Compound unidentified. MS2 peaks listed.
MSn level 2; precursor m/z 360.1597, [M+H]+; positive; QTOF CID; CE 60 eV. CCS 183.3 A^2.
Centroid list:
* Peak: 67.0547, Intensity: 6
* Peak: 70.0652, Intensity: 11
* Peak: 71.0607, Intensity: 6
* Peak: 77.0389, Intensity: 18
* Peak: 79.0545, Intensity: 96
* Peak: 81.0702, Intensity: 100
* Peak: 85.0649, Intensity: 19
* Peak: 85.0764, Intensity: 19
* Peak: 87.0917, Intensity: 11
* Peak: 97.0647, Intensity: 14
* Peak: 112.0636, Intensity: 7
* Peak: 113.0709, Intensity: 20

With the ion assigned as [M+H]+, the free molecule has mass 360.1597 - 1.0073 = 359.1524.
66 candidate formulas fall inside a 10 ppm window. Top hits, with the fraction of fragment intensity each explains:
C16H21N7OS -1.1 ppm, 100%
C13H19F2N7O3 +1.9 ppm, 100%
C17H27Cl2N3O -1.9 ppm, 100%
C15H25N3O5S +2.6 ppm, 100%
Fragment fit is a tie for C15H25N3O5S and C16H21N7OS. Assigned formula C15H25N3O5S (+2.6 ppm, RDBE 5).
Formulas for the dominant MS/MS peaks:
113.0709 C5H9N2O+, loss of C10H17NO4S
97.0647 C6H9O+, loss of C9H17N3O4S
85.0764 C4H9N2+, loss of C11H17NO5S
85.0649 C5H9O+, loss of C10H17N3O4S
81.0702 C6H9+, loss of C9H17N3O5S
79.0545 C6H7+, loss of C9H19N3O5S
70.0652 C4H8N+, loss of C11H18N2O5S
Parts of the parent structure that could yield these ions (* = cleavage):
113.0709 *C(=O)N1CCN(*)CC1
97.0647 *CC1CCCCO1
85.0764 *N1CCN(*)CC1
85.0649 *C1CCCCO1
Correct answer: O=C(NC1CC1)C(=O)N1CCN(S(=O)(=O)CC2CCCCO2)CC1 with formula C15H25N3O5S
Remember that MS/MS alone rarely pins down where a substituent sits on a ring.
